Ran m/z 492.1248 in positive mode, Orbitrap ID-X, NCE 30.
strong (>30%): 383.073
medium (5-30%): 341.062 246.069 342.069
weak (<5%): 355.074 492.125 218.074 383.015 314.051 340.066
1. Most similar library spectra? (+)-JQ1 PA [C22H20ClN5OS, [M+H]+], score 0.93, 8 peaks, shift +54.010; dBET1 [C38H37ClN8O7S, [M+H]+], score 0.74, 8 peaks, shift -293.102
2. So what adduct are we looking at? [M+H]+
3. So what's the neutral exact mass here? 491.1183
4. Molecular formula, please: C25H22ClN5O2S
5. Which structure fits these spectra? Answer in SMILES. Cc1sc2c(c1C)C(c1ccc(Cl)cc1)=NC(CC(=O)Nc1ccc(O)cc1)c1nnc(C)n1-2
6. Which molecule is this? birabresib
